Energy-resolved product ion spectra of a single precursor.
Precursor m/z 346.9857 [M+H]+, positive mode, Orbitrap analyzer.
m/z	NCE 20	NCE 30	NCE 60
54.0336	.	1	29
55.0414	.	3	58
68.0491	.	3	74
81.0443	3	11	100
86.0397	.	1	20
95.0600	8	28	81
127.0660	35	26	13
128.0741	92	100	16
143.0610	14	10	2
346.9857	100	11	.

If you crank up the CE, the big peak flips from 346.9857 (C12H13BrFN2O2S+) to 81.0443 (C4H5N2+).
FRAGMENTS	128.0741 C6H9FN2+, 127.0660 C6H8FN2+, 95.0600 C5H7N2+, 81.0443 C4H5N2+
FORMULA	C12H12BrFN2O2S
SMILES	O=S(=O)(Cc1cnn(CCF)c1)c1ccccc1Br
